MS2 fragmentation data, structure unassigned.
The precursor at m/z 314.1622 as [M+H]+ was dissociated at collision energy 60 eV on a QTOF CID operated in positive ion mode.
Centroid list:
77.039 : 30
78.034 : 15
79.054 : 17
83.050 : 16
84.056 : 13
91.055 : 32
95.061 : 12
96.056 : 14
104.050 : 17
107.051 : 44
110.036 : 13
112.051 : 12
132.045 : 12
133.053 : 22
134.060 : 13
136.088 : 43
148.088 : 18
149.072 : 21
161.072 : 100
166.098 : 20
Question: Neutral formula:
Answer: C16H19N5O2
Question: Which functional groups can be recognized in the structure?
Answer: aniline nitrogen, benzene ring
Question: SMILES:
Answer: Cc1ccc2oc(NCC3CCOC3c3nnc(C)[nH]3)nc2c1
